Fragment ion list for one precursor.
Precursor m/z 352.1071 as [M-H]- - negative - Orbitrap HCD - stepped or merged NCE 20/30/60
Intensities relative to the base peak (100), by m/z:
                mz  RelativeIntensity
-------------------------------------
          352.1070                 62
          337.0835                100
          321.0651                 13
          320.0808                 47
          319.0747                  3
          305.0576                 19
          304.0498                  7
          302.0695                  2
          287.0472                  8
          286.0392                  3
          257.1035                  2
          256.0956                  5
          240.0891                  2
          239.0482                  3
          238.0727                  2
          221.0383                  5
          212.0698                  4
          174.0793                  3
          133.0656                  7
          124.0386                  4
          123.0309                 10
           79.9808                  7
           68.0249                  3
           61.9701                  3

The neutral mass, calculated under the [M-H]- assumption, is 352.1071 + 1.0073 = 353.1144 Da.
40 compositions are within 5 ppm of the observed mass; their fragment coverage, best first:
C14H19N5O4S -4.0 ppm, 97%
C9H20ClN9O2S -1.5 ppm, 95%
C12H21F2N5OS2 -3.3 ppm, 88%
C12H13F2N9O2 -4.7 ppm, 86%
Consensus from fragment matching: C14H19N5O4S (-4.0 ppm error, RDBE 8).
Fragment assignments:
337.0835 C13H15N5O4S-, loss of a methyl radical (CH3)
321.0651 C13H13N4O4S-, loss of CH5N
320.0808 C13H14N5O3S-, loss of methanol (CH4O)
305.0576 C14H13N2O4S-, loss of H5N3
304.0498 C12H10N5O3S-, loss of C2H8O
256.0956 C13H12N4O2-, loss of CH6NO2S
133.0656 C9H9O-, loss of C5H9N5O3S
123.0309 C4H3N4O-, loss of C10H15NO3S
79.9808 H2NO2S-, loss of C14H16N4O2
Compound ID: Gefapixant; molecular formula C14H19N5O4S; SMILES O(c1cc(S(N)(=O)=O)c(OC)cc1C(C)C)c1cnc(N)nc1N
